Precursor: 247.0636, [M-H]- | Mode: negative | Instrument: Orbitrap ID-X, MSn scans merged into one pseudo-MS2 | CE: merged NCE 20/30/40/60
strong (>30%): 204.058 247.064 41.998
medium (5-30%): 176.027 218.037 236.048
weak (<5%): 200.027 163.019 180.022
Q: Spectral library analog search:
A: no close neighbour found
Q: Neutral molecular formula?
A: C13H13ClN2O
Q: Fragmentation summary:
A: 218.037 C12H9ClNO-; 204.058 C12H11ClN-; 176.027 C10H7ClN-; 41.998 CNO-
Q: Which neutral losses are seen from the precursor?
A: CHNO (isocyanic acid) to 204.058
Q: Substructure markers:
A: 41.998 = cyanate
Q: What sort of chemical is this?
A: Organoheterocyclic compounds > Indoles and derivatives > Carbazoles
Q: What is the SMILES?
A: NC(=O)C1CCCc2c1[nH]c1ccc(Cl)cc21
